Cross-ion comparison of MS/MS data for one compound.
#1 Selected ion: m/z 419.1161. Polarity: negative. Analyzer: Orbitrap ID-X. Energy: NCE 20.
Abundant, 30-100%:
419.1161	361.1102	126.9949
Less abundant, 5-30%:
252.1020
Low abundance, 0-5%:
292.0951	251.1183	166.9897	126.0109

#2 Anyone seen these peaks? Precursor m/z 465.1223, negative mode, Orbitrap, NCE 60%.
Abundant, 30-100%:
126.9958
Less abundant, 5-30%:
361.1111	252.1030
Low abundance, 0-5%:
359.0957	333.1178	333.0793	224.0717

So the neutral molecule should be 420.1234 from 419.1161 as [M-H]-; 420.1241 from 465.1223 as [M+HCOO]-.
1. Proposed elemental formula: C24H21ClN2O3
2. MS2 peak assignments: from the [M-H]- precursor, 361.1102 C22H18ClN2O-, 252.1020 C16H14NO2-, 126.9949 C6H4ClO-
3. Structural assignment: O=C(COc1ccc(Cl)cc1)Nc1ccc2c(c1)N(C(=O)c1ccccc1)CCC2
